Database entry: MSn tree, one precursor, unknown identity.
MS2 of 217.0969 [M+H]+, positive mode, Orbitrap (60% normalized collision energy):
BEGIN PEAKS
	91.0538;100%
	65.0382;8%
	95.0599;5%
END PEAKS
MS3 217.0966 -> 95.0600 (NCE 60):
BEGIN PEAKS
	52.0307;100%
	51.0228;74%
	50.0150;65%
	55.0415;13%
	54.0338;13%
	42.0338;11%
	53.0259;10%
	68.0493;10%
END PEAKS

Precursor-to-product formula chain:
C12H13N2O2+ -(C7H6O2)-> C5H7N2+
Formula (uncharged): C12H12N2O2. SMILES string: Cn1ncc(C(=O)O)c1Cc1ccccc1. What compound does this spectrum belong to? 5-benzyl-1-methyl-1H-pyrazole-4-carboxylic acid.
